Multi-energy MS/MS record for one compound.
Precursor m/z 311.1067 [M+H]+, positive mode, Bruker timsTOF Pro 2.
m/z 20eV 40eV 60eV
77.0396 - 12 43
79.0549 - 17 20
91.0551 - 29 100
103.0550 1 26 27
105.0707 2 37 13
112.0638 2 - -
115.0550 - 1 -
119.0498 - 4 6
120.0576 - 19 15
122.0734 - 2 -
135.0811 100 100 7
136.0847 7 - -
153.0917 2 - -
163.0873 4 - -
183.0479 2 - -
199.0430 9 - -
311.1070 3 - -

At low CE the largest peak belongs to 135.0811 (C9H11O+); by high CE, 91.0551 (C7H7+) is largest.
FRAGMENTS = 135.0811 C9H11O+, 120.0576 C8H8O+, 105.0707 C8H9+, 103.0550 C8H7+, 91.0551 C7H7+, 77.0396 C6H5+
FORMULA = C14H18N2O4S
SMILES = COc1c(C)cc(C)cc1S(=O)(=O)Nc1c(C)noc1C
NAME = N-(3,5-dimethyl-1,2-oxazol-4-yl)-2-methoxy-3,5-dimethylbenzene-1-sulfonamide
